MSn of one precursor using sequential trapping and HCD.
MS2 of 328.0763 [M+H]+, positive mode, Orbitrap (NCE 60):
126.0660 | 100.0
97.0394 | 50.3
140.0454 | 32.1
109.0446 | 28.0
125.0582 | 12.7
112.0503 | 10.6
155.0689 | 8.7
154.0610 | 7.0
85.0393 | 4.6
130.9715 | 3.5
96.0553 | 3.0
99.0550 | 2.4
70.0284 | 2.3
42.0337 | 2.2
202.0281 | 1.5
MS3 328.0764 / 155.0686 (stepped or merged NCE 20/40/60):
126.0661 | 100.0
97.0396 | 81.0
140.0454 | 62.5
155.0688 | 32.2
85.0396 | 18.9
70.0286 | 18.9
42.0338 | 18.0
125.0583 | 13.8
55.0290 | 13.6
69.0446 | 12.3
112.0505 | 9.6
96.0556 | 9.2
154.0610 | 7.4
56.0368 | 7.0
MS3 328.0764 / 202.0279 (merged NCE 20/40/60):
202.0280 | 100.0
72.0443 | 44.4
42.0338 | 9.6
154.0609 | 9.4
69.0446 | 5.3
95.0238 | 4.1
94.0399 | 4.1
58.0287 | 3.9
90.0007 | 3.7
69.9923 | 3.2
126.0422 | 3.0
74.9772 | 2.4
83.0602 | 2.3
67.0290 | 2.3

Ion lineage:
C13H15FN3O4S+, minus C7H6FO2S gives C6H9N3O2+
C13H15FN3O4S+, minus C7H7FO gives C6H8N3O3S+
Q: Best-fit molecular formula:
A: C13H14FN3O4S
Q: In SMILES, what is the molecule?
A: COc1ncc(NS(=O)(=O)Cc2ccccc2F)c(OC)n1
Q: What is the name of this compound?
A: N-(2,4-dimethoxypyrimidin-5-yl)-1-(2-fluorophenyl)methanesulfonamide
